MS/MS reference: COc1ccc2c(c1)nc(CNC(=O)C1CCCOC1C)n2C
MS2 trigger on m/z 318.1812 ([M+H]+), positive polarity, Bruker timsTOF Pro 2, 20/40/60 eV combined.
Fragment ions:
weak [<5%]	99.081 [C6H11O+]
medium [5-30%]	132.069 [C8H8N2+] 160.064 [C9H8N2O+] 192.114 [C10H14N3O+]
strong [>30%]	175.087 [C10H11N2O+] 318.182 [C17H24N3O3+]
CCS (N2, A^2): 178.3
